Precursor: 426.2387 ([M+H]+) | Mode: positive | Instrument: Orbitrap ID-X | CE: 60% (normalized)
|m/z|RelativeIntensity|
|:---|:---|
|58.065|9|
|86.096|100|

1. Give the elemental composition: C24H31N3O4
2. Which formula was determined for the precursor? C24H32N3O4+
3. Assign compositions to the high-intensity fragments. 86.096 C5H12N+; 58.065 C3H8N+
4. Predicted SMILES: CCN(CC)CC(=O)N1N=C(c2ccc(OC)cc2)CC1c1cccc(OC)c1OC
